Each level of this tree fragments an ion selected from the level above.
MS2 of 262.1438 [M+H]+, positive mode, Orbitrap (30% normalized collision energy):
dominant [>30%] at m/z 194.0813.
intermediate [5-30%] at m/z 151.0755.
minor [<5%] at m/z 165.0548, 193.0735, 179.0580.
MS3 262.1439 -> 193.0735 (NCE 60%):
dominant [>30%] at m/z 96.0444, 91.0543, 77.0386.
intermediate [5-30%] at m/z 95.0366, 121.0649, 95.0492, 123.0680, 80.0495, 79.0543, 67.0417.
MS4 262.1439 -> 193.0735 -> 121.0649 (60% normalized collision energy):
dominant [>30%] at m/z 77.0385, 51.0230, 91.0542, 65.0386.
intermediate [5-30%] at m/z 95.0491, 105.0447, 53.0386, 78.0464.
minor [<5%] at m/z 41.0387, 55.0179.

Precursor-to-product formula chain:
C15H20NO3+ -(C5H9)-> C10H11NO3+ -(C2H2NO2)-> C8H9O+
Formula: C15H19NO3
Smiles: COc1c(C)c(OCC=C(C)C)cc2c1CNC2=O
Name: Zinnimidine
